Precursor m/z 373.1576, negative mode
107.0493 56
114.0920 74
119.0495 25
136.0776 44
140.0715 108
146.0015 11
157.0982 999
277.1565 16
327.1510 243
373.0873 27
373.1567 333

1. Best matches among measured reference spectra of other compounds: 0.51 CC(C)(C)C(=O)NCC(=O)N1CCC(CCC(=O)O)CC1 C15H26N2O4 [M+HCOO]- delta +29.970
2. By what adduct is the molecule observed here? [M+HCOO]-
3. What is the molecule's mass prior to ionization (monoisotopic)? 328.1598
4. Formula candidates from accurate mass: C16H22F2N2O3 (-1.4 ppm), C19H21FN2O2 (+2.1 ppm), C13H23F3N2O4 (-4.9 ppm), C9H25N6O5P (-9.2 ppm), C12H26FN2O5P (+9.3 ppm); 42 CHNOPSFCl formulas within 10 ppm
5. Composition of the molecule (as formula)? C16H22F2N2O3
6. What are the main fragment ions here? 327.1510 C16H21F2N2O3-, 157.0982 C7H13N2O2-, 140.0715 C7H10NO2-
7. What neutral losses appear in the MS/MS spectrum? CH2O2 (formic acid from the adduct) to 327.1510
8. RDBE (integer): 6
9. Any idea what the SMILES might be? O=C(NCCc1ccccc1OC(F)F)NC1CCCCC1O
10. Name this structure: 1-{2-[2-(difluoromethoxy)phenyl]ethyl}-3-(2-hydroxycyclohexyl)urea
11. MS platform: Bruker timsTOF Pro 2
12. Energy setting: stepped 20/40/60 eV
13. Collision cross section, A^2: 178.7
